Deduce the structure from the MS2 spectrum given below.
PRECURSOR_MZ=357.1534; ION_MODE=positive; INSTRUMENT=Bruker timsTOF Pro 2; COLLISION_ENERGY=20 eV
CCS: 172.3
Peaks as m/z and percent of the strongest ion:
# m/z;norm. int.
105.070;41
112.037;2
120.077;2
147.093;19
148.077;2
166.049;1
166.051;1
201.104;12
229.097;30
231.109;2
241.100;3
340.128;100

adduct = [M+NH4]+
neutral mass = 339.1195
precursor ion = C16H20F3N4O2+
fragments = 340.128 C16H17F3N3O2+, 229.097 C13H13N2O2+
neutral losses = H3N (ammonia from the adduct) to 340.128
formula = C16H16F3N3O2
rdbe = 9
groups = lactam; benzene ring; trifluoromethyl
smiles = Cc1ccc(Cc2noc(C3CC(=O)N(CC(F)(F)F)C3)n2)cc1
name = 4-{3-[(4-methylphenyl)methyl]-1,2,4-oxadiazol-5-yl}-1-(2,2,2-trifluoroethyl)pyrrolidin-2-one
